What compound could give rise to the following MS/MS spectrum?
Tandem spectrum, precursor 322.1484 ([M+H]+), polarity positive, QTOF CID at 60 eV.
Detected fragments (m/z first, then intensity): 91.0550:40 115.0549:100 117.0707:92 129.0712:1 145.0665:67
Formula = C17H23NO3S
Smiles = CC(CS(C)(=O)=O)N(C(=O)c1ccc2c(c1)CCC2)C1CC1
